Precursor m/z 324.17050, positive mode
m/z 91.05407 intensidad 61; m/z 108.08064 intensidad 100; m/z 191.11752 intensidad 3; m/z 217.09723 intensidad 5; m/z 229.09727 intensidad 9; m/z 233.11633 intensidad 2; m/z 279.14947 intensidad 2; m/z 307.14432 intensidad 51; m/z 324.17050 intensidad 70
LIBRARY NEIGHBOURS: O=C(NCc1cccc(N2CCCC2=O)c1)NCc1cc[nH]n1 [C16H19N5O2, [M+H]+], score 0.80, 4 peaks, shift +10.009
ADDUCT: [M+H]+
FORMULA: C19H21N3O2
PRECURSOR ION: C19H22N3O2+
SMILES: COCCn1ccc2c(NC(=O)NCc3ccccc3)cccc21
INSTRUMENT: Orbitrap ID-X
COLLISION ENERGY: NCE 15
